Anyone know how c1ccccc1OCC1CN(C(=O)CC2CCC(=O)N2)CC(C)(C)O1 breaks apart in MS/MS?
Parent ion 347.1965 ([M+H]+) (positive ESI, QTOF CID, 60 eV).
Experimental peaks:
77.039 <54>
79.055 <20>
84.045 <100>
84.081 <50>
91.055 <8>
103.055 <13>
105.071 <66>
107.050 <28>
110.098 <20>
128.108 <17>
133.065 <25>
138.092 <27>
